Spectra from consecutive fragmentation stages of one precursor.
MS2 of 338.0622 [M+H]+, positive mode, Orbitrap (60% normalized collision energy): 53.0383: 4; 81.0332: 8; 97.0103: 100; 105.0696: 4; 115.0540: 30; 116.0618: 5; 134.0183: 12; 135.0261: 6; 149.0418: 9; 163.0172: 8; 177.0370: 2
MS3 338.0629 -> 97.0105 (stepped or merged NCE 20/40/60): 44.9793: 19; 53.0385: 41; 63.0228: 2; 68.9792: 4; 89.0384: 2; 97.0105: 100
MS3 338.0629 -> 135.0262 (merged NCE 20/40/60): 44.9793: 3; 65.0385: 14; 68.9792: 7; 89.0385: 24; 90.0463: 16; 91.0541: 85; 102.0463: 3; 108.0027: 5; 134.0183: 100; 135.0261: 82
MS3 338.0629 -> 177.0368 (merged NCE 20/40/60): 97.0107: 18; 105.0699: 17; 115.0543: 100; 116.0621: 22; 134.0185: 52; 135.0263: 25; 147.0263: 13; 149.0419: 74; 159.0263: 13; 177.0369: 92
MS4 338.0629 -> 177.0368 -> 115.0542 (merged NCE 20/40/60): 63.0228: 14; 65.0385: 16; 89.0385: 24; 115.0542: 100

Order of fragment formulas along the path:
C14H16N3O3S2+ -(C9H11N3O3S)-> C5H5S+
C14H16N3O3S2+ -(C4H7N3O2S)-> C10H9OS+ -(CH2OS)-> C9H7+
- Assigned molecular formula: C14H15N3O3S2
- Best-matching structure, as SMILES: Cn1cnc(S(=O)(=O)N(Cc2ccoc2)Cc2cccs2)c1
